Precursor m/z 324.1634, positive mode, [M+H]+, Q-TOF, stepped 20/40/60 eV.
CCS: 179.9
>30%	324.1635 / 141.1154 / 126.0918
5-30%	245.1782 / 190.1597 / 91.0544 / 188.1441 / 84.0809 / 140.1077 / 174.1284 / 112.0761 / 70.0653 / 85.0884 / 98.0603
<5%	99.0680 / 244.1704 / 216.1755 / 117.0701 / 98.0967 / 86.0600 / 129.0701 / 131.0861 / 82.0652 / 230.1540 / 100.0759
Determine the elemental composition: C17H25NO3S
Proposed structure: CC(C(=O)N1CCC(CCc2ccccc2)CC1)S(C)(=O)=O
